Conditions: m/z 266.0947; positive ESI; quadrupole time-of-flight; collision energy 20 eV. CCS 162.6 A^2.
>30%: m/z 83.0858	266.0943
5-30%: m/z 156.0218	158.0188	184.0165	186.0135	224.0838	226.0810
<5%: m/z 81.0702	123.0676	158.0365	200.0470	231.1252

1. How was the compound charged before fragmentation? [M+H]+
2. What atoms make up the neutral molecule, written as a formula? C14H16ClNO2
3. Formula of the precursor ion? C14H17ClNO2+
4. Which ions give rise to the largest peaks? 224.0838 C12H15ClNO+; 156.0218 C7H7ClNO+; 83.0858 C6H11+
5. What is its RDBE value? 7
6. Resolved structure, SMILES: c1(Cl)cc(NC(=O)CC2C=CCC2)ccc1OC
